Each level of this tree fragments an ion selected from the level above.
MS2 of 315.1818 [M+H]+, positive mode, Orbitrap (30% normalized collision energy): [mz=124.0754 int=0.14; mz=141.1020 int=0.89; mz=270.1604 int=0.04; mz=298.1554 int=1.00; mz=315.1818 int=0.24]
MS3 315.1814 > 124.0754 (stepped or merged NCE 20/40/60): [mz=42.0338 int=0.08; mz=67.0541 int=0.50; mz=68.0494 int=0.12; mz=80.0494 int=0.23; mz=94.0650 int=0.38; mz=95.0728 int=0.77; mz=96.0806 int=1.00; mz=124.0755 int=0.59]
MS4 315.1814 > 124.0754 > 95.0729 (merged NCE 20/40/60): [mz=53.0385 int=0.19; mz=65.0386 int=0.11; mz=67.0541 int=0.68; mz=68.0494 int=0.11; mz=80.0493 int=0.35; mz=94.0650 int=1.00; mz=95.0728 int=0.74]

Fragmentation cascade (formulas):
C17H23N4O2+ -(C10H13N3O)-> C7H10NO+ -(CHO)-> C6H9N+
- Which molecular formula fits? C17H22N4O2
- Suggested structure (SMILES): NC(=O)C1CCN(CC(=O)N2N=CCC2c2ccccc2)CC1
